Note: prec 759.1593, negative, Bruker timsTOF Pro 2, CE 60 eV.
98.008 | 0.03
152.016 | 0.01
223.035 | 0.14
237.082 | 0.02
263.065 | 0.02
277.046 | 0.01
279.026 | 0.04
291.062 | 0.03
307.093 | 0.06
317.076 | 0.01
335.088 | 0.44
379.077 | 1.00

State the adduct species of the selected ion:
[2M-H]-
Provide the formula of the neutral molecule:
C17H17FN2O5S
Key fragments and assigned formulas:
379.077 C17H16FN2O5S-; 223.035 C10H8FN2OS-; 98.008 C4H4NS-
Molecular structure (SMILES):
Cc1csc(Oc2ccc(NC(=O)C3CC(C)C(C(=O)O)O3)cc2F)n1
